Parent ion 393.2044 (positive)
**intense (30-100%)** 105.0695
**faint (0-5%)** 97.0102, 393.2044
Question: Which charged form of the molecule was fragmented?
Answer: [M+H]+
Question: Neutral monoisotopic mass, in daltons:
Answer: 392.1961
Question: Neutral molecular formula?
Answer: C21H24N6O2
Question: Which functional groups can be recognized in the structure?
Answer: benzene ring; imidazole; pyrazole; pyrimidine
Question: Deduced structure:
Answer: CCc1cc(CC)n(-c2nc3c(c(=O)[nH]c(=O)n3C)n2Cc2ccccc2C)n1
Question: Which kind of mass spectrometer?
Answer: Orbitrap ID-X
Question: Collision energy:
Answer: NCE 20
